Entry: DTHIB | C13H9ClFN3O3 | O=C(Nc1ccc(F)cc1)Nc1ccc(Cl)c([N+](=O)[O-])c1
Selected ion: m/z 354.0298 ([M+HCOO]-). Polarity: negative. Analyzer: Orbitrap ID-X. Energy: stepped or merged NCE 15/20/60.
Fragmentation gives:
(45.9930, 20) = NO2-, (140.9985, 8), (170.9965, 100) = C6H4ClN2O2-, (308.0232, 47) = C13H8ClFN3O3-
